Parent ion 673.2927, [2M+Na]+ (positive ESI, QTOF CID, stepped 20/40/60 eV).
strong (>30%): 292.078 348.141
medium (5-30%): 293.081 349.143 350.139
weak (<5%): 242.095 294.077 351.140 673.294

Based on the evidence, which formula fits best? C17H24FNO2S
Which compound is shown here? 1-(3-fluorophenyl)-N-[2-(2-methylpropane-2-sulfinyl)ethyl]cyclobutane-1-carboxamide
Proposed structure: O=C(NCCS(=O)C(C)(C)C)C1(c2cccc(F)c2)CCC1
